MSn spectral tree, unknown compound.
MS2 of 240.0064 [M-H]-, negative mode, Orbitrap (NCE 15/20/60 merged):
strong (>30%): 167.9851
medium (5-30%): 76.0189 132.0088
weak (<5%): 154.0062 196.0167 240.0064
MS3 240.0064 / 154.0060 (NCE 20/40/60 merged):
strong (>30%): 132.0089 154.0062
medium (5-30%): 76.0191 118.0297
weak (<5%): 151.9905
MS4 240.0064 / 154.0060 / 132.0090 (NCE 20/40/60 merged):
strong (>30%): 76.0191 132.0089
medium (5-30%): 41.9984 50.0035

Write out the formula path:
C10H7ClNO4-, minus C3H2O3 gives C7H5ClNO-
- So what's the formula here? C10H8ClNO4
- Structure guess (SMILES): O=C(O)CCn1c(=O)oc2cc(Cl)ccc21
